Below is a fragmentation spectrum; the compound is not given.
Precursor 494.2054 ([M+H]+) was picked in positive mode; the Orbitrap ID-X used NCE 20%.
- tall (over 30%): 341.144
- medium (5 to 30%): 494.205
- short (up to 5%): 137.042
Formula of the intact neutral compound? C26H31N5OS2
Resolved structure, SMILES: CSc1ccc(CNC(=O)CSc2nccc(N3CCN(c4cc(C)ccc4C)CC3)n2)cc1
